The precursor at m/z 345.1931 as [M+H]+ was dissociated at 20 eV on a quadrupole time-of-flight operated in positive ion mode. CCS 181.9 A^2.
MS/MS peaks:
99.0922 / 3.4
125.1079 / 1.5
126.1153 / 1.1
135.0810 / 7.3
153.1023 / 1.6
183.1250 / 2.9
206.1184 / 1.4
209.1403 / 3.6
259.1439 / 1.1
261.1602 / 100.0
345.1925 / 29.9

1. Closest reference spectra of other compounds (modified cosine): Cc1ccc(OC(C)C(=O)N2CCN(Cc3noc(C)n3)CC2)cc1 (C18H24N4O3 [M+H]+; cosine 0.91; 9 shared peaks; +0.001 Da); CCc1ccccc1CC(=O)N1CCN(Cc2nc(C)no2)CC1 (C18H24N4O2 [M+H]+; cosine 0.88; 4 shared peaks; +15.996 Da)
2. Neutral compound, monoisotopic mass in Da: 344.1848
3. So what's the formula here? C18H24N4O3
4. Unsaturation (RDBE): 9
5. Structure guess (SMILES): Cc1cccc(OC(C)C(=O)N2CCN(Cc3noc(C)n3)CC2)c1
